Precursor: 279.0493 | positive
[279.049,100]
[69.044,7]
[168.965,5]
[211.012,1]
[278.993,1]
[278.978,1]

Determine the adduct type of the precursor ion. [M+H]+
Formula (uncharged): C13H15BrN2
For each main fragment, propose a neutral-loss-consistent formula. 168.965 C7H6Br+, 69.044 C3H5N2+
Predicted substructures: benzene ring; imidazole; aryl bromide
Please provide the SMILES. Brc1ccc(CCCCn2ccnc2)cc1
Identified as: Heme Oxygenase-1-IN-1
Instrument: Orbitrap ID-X
Which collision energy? 15% (normalized)
